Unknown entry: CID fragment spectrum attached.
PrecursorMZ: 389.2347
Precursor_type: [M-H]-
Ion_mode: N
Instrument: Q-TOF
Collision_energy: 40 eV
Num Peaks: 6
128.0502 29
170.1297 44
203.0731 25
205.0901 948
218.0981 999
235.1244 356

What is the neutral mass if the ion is [M-H]-? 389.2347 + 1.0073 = 390.2420 Da.
Considering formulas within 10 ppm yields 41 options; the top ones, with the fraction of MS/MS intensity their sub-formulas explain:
C24H30N4O 0.0 ppm, 100%
C20H35FO6 +0.5 ppm, 84%
C20H38O5S -5.2 ppm, 83%
The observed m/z 235.1244 matches C16H15N2-, which is contained in C24H30N4O and absent from C20H35FO6.
Best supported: C24H30N4O, mass error 0.0 ppm, RDBE 12.
So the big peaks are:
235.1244 C16H15N2-, loss of C8H14N2O
218.0981 C16H12N-, loss of C8H17N3O
205.0901 C15H11N-, loss of C9H18N3O
170.1297 C8H16N3O-, loss of C16H13N
With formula C24H30N4O, the structure that explains the spectrum is O=C(NCCCN1CCCC1)NCC(c1ccccc1)c1c[nH]c2ccccc12.
